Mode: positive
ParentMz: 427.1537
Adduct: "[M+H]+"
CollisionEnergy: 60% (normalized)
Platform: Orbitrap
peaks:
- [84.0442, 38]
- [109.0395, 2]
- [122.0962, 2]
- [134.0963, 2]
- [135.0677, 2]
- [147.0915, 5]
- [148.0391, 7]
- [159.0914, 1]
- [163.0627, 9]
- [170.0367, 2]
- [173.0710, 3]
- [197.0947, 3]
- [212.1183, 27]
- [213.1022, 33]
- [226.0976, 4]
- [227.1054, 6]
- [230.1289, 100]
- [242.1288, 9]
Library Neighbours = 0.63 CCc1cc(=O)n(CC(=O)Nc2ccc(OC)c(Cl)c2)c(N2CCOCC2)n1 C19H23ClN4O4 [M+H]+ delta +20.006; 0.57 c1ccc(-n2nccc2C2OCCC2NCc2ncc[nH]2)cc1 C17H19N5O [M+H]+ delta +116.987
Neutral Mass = 426.1459
Formula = C22H23ClN4O3
Fragments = 242.1288 C14H16N3O+; 230.1289 C13H16N3O+; 226.0976 C13H12N3O+; 213.1022 C13H13N2O+; 212.1183 C13H14N3+; 148.0391 C8H6NO2+
Smiles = COc1ccc(NC(=O)Cn2c(Nc3cc(C)cc(C)c3)nc(C)cc2=O)cc1Cl
